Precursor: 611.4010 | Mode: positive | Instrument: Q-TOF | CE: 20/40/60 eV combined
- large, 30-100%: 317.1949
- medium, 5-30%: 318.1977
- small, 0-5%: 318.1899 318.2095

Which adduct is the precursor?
[2M+Na]+
Neutral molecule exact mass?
294.2056
Molecular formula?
C15H26N4O2
Main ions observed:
317.1949 C15H26N4NaO2+
